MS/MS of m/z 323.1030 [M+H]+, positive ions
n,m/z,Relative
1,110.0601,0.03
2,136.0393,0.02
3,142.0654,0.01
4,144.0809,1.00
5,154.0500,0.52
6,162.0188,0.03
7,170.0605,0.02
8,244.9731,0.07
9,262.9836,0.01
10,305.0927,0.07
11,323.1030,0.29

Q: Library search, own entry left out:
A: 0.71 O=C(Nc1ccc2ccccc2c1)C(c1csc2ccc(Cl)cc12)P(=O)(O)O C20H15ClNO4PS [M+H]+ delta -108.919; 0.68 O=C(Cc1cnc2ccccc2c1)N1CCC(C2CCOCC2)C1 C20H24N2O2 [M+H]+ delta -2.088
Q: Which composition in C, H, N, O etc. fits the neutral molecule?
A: C18H14N2O4
Q: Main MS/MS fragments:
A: 305.0927 C18H13N2O3+; 154.0500 C7H8NO3+; 144.0809 C10H10N+
Q: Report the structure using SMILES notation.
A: c1c(O)cc(NC(=O)Nc2ccc3ccccc3c2)cc1C(=O)O
Q: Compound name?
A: FzM1.8
Q: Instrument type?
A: Orbitrap ID-X
Q: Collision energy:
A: NCE 20%
